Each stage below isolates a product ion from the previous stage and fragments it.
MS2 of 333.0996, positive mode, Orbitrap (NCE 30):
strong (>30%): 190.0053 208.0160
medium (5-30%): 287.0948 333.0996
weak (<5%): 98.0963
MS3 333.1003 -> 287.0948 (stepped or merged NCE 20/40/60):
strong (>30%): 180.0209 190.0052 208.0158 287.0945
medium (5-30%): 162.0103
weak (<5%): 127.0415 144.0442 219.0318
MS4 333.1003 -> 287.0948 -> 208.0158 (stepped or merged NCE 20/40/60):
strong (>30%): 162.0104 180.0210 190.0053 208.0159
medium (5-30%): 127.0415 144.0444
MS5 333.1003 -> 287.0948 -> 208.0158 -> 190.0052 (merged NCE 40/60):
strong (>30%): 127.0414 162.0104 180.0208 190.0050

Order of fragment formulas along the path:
C17H18ClN2O3+ -(CH2O2)-> C16H16ClN2O+
1. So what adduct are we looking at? [M+H]+
2. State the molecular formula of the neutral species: C17H17ClN2O3
3. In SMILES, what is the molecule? c1(Cl)ccc(C(=O)N2CCCC(C)(C(=O)O)C2)c2ncccc12
